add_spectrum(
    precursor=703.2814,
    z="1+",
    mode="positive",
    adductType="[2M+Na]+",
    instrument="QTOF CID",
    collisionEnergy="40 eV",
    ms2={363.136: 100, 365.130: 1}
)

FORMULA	C16H24N2O4S
